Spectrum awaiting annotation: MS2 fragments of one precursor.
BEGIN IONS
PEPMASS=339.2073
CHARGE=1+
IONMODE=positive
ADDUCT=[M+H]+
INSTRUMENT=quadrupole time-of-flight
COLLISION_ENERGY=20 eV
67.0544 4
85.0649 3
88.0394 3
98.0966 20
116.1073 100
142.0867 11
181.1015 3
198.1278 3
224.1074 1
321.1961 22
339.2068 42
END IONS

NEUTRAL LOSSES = H2O (water) to 321.1961
FORMULA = C21H26N2O2
SMILES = CN(CC1CC(O)C1)C(=O)NCCc1cccc(-c2ccccc2)c1
